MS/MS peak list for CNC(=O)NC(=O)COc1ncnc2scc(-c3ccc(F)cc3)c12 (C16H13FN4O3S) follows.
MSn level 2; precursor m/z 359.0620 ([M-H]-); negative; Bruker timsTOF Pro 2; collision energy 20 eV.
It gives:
MZ	Int.
218.009	100
302.041	84
359.063	59
245.020	40
259.036	16
285.013	4
